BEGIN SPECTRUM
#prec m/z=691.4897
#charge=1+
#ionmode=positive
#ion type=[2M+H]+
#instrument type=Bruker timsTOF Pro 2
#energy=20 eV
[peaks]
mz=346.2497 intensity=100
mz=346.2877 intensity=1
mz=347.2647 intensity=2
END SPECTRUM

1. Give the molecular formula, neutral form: C20H31N3O2
